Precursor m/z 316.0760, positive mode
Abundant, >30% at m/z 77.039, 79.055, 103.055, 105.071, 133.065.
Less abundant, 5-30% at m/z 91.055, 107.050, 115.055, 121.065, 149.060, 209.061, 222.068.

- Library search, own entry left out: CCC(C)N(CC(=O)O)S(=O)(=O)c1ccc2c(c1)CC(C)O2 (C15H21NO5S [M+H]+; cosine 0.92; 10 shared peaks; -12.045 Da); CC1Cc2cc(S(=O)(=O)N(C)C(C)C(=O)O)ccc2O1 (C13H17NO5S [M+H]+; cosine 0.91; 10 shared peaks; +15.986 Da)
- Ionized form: [M+H]+
- Neutral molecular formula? C15H13N3O3S
- Class-specific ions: 91.055 = benzyl/tropylium; 77.039 = phenyl
- Which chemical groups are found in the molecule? nitrile; sulfonamide; benzene ring; pyridine
- Name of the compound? N-(5-cyanopyridin-2-yl)-2-methyl-2,3-dihydro-1-benzofuran-5-sulfonamide
- Elucidated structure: CC1Cc2cc(S(=O)(=O)Nc3ccc(C#N)cn3)ccc2O1
- Which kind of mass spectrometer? Bruker timsTOF Pro 2
- Collision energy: 60 eV
- CCS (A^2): 178.4
